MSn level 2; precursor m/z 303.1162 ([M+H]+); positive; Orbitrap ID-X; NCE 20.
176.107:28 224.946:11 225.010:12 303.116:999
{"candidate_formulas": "C16H18N2O2S (+0.1 ppm), C10H17F3N2O5 (-0.1 ppm), C7H20FN6O2PS (-0.3 ppm); 23 CHNOPSFCl formulas within 5 ppm", "formula": "C16H18N2O2S", "smiles": "O=C(NC(c1cccnc1)C1CCOCC1)c1ccsc1"}
